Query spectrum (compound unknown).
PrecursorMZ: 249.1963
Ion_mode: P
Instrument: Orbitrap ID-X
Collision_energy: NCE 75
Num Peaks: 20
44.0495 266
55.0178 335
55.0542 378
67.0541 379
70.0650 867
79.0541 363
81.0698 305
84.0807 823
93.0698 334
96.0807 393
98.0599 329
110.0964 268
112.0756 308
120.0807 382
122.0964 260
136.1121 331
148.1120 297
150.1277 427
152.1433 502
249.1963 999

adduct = [M+H]+
formula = C15H24N2O
smiles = O=C1CCCC2C3CCCN4CCCC(CN12)C34
name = Sophoridine
